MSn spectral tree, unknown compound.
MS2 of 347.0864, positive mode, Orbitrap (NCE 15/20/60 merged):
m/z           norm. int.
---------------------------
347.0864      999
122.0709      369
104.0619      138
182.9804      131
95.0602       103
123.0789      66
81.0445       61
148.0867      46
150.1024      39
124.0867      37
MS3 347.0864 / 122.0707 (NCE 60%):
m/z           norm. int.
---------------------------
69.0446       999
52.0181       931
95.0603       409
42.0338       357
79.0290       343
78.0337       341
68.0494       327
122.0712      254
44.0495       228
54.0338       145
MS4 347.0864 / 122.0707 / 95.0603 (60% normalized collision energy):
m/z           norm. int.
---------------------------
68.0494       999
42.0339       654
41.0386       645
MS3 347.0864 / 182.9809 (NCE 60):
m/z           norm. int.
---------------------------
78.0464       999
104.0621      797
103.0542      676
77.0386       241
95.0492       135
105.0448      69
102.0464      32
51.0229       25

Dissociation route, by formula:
C16H20BrN4+, minus C10H12BrN gives C6H8N3+, minus CHN gives C5H7N2+
C16H20BrN4+, minus C8H12N4 gives C8H8Br+
Question: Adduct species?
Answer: [M+H]+
Question: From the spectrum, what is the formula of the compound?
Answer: C16H19BrN4
Question: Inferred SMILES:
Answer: Brc1ccc(CCN2CCN(c3ccncn3)CC2)cc1
